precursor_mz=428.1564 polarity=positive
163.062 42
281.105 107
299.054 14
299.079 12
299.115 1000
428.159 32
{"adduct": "[M+H]+", "formula": "C20H21N5O6", "fragments": "163.062 C7H7N4O+", "smiles": "Nc1nc(=O)c2c(CCc3ccc(C(=O)NC(CCC(=O)O)C(=O)O)cc3)c[nH]c2[nH]1", "instrument": "Orbitrap ID-X", "collision_energy": "NCE 20%"}
